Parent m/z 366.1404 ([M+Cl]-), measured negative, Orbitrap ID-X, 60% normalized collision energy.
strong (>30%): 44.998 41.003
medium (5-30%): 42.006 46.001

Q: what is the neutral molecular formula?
C15H23F2N3O3
Equivalents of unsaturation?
5
Detected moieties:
amide; urea; pyrrolidine
Identify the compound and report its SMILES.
CNC(=O)C12CCOCC1CN(C(=O)NC1CCC(F)(F)C1)C2
Name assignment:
rac-(3aR,7aR)-N2-(3,3-difluorocyclopentyl)-N7a-methyl-octahydropyrano[3,4-c]pyrrole-2,7a-dicarboxamide
